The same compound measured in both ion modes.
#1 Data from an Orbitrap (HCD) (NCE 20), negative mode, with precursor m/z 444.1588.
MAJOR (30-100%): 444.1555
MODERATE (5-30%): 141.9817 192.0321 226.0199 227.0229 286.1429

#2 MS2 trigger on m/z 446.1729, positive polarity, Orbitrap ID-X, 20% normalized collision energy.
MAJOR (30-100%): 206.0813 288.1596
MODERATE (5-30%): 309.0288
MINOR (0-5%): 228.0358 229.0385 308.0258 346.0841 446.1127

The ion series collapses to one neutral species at 445.1661 from 444.1588 as [M-H]-; 445.1656 from 446.1729 as [M+H]+.
1. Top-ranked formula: C24H28ClNO5
2. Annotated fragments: from the [M-H]- precursor, 226.0199 C14H7ClO-
3. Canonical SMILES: COc1cc(C2C(C(=O)OC3CCCCC3)=C(C)NC3=C2C(=O)CCC3)cc(Cl)c1O
